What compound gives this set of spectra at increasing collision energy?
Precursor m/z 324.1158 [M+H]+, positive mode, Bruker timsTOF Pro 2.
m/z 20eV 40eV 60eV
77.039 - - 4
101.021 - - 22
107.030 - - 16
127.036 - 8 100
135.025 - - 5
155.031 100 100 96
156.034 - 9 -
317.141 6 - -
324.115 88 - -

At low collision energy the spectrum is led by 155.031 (C8H5F2O+); at high energy, 127.036 (C7H5F2+) takes over.
fragments	155.031 C8H5F2O+; 127.036 C7H5F2+; 107.030 C7H4F+
formula	C15H15F2N3O3
smiles	Cc1ccc(F)c(C(=O)N2CCC(c3n[nH]c(=O)o3)CC2)c1F
